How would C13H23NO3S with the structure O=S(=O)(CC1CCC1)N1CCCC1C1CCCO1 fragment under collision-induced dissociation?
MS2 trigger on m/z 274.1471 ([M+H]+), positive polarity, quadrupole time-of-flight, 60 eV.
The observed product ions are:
Tall (above 30% of base peak): 70.066 [C4H8N+],79.055 [C6H7+],80.050 [C5H6N+],82.066 [C5H8N+],83.073 [C5H9N+],96.081 [C6H10N+]
Medium (5-30%): 77.039 [C6H5+],81.057 [C5H7N+],94.065 [C6H8N+],108.081 [C7H10N+],109.089 [C7H11N+],124.113 [C8H14N+]
